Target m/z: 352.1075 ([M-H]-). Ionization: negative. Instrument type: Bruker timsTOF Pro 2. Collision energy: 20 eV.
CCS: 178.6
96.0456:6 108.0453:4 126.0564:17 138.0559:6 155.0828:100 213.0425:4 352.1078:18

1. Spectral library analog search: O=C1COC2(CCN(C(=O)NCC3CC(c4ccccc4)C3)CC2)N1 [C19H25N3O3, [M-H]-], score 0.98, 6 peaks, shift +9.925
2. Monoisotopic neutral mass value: 353.1142
3. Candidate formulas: C16H20ClN3O4 (+1.5 ppm), C14H19N5O4S (-2.8 ppm), C15H15N9S (-6.6 ppm); 82 CHNOPSFCl formulas within 10 ppm
4. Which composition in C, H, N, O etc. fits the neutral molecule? C16H20ClN3O4
5. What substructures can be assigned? lactam; methoxy; urea; benzene ring; piperidine; aryl chloride
6. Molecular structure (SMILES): COc1ccc(Cl)cc1CNC(=O)N1CCC2(CC1)NC(=O)CO2
